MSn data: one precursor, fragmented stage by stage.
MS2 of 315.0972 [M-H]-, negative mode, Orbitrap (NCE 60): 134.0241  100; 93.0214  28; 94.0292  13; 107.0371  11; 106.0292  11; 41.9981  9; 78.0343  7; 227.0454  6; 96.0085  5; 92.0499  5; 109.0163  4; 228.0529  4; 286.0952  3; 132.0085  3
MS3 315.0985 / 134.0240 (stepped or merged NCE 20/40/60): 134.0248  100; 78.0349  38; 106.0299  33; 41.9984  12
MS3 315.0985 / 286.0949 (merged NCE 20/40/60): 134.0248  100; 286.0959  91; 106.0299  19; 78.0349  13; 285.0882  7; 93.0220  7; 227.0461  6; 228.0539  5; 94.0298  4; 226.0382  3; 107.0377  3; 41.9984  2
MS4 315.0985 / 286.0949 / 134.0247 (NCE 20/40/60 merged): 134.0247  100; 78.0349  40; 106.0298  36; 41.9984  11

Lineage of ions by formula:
C16H15N2O5-, minus C9H11NO3 gives C7H4NO2-
C16H15N2O5-, minus CHO gives C15H14N2O4-, minus C8H10NO2 gives C7H4NO2-
formula: C16H16N2O5
smiles: COCCOc1cc(C(=O)Nc2ccc3c(c2)OCO3)ccn1
